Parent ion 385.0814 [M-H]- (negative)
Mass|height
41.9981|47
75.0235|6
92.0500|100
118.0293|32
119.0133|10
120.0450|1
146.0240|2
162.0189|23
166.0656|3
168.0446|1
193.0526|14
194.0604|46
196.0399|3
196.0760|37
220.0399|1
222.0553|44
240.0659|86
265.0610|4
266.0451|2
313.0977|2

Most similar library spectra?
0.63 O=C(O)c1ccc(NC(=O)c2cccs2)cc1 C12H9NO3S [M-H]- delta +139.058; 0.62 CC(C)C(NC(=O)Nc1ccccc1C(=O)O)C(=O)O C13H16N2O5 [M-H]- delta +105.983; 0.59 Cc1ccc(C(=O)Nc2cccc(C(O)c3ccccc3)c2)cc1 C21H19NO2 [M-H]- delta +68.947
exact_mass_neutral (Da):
386.0903
Candidate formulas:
C13H22O11S (+1.0 ppm), C10H11F5N8O3 (+3.2 ppm), C10H20F2O13 (+3.8 ppm), C22H14N2O5 (-4.1 ppm), C10H20ClN6O6P (+4.2 ppm); 97 CHNOPSFCl formulas within 5 ppm
Which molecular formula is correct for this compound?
C22H14N2O5
Main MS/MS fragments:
240.0659 C14H10NO3-, 222.0553 C14H8NO2-, 196.0760 C13H10NO-, 194.0604 C13H8NO-, 162.0189 C8H4NO3-, 118.0293 C7H4NO-, 92.0500 C6H6N-, 41.9981 CNO-
In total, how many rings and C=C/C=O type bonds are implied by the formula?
17
Functional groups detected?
carboxylic acid, amide, imide, benzene ring
Elucidated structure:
O=C(O)c1cccc(NC(=O)c2ccc3c(c2)C(=O)N(c2ccccc2)C3=O)c1
MS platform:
Orbitrap ID-X
Collision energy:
NCE 60%
